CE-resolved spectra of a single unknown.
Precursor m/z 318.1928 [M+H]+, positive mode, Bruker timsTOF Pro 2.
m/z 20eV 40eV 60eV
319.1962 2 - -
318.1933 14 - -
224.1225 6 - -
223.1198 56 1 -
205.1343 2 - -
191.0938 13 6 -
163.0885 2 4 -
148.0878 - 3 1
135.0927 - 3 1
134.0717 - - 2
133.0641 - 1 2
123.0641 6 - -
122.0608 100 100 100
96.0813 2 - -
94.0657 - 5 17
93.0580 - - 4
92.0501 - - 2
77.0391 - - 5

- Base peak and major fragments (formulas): 223.1198 C10H15N4O2+, 191.0938 C9H11N4O+, 122.0608 C7H8NO+, 94.0657 C6H8N+
- Which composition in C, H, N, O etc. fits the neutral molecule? C16H23N5O2
- Proposed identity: 1-(1,5-dimethyl-1H-pyrrole-2-carbonyl)-2-[3-(methoxymethyl)-1H-1,2,4-triazol-5-yl]piperidine
- Structure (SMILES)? Cc1ccc(C(=O)N2CCCCC2c2nc(COC)n[nH]2)n1C
